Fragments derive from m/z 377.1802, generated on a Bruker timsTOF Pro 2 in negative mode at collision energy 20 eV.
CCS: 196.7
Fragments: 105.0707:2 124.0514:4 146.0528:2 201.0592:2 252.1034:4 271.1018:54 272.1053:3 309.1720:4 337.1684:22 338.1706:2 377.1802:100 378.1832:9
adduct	[M-H]-
neutral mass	378.1867
formula	C19H24F2N4O2
groups	alcohol, urea, benzene ring, piperidine, pyrazole
smiles	n1(C)ncc(NC(=O)N2CCC(O)(Cc3cccc(C)c3)CC2)c1C(F)F
